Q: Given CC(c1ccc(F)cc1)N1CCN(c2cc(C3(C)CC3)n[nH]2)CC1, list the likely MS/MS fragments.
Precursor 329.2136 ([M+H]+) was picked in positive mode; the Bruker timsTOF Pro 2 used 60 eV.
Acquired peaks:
**S [above 30% of base peak]** 103.054 [C8H7+]	141.070 [C11H9+]	123.061 [C8H8F+]	77.039 [C6H5+]	164.119 [C9H14N3+]
**M [5-30%]** 110.071 [C5H8N3+]	84.081 [C5H10N+]	122.072 [C6H8N3+]	115.054 [C9H7+]	150.103 [C8H12N3+]	72.081 [C4H10N+]
**W [below 5%]** 136.087 [C7H10N3+]	108.056 [C5H6N3+]	97.045 [C6H6F+]	191.129 [C10H15N4+]	96.055 [C4H6N3+]
